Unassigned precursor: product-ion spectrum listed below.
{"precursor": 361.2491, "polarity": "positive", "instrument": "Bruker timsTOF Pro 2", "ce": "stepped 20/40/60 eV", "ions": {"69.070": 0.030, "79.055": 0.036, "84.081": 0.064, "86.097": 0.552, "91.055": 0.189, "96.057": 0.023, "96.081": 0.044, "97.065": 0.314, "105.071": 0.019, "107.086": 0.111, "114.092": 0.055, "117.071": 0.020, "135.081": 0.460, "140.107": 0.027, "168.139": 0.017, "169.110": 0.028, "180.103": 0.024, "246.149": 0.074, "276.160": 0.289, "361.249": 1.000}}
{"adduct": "[M+H]+", "formula": "C21H32N2O3", "name": "2-(4-methylphenoxy)-N-{[4-(piperidin-1-yl)oxan-4-yl]methyl}propanamide", "smiles": "Cc1ccc(OC(C)C(=O)NCC2(N3CCCCC3)CCOCC2)cc1"}
